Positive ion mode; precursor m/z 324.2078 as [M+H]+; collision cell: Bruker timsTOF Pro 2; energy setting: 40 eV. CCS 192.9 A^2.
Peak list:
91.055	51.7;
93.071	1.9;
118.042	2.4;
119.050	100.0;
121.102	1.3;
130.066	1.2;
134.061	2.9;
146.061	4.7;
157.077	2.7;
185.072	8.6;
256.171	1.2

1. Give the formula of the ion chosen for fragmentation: C20H26N3O+
2. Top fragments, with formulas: 185.072 C11H9N2O+; 146.061 C9H8NO+; 119.050 C8H7O+; 91.055 C7H7+
3. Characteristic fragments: 91.055 = benzyl/tropylium
4. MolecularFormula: C20H25N3O
5. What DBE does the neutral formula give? 10
6. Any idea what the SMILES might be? CC(C)C1N(C(=O)c2cccc(Cn3ccnc3)c2)CC12CCC2
